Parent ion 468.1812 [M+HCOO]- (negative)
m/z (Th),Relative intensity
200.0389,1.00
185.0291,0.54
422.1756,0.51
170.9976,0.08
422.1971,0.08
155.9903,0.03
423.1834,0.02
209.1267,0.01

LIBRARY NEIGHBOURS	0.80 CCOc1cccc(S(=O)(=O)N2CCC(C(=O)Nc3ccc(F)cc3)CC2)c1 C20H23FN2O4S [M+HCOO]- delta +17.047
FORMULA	C20H29N3O5S
FRAGMENTS	422.1756 C20H28N3O5S-, 200.0389 C8H10NO3S-, 185.0291 C8H9O3S-
SMILES	CCOc1ccc(S(=O)(=O)N2CCC(C(=O)NC3C(=O)NCCC3C)CC2)cc1
INSTRUMENT	Bruker timsTOF Pro 2
COLLISION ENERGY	40 eV
CCS	201.7
